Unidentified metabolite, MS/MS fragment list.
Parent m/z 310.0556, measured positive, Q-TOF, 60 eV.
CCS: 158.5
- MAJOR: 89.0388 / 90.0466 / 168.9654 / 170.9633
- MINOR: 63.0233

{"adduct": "[M+H]+", "formula": "C13H16BrN3O", "smiles": "CCc1nc(CN(C)Cc2ccccc2Br)no1"}
